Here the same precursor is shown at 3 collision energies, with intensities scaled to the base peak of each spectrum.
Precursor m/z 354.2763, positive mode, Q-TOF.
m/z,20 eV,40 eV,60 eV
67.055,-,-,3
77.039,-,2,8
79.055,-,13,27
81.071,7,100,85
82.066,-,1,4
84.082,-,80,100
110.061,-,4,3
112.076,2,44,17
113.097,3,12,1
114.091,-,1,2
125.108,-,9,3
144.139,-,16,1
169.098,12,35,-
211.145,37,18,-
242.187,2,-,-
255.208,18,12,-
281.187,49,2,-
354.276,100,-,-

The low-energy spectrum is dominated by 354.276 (C19H36N3O3+), the high-energy spectrum by 84.082 (C5H10N+).
- Determine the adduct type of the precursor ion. [M+H]+
- Key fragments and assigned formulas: 281.187 C15H25N2O3+; 255.208 C14H27N2O2+; 211.145 C11H19N2O2+; 169.098 C8H13N2O2+; 144.139 C8H18NO+; 113.097 C7H13O+; 112.076 C6H10NO+; 84.082 C5H10N+
- What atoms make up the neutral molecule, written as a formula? C19H35N3O3
- Annotation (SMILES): COC1CCC(N(C)C(=O)C2CCCN(C(=O)NCC(C)C)C2)CC1
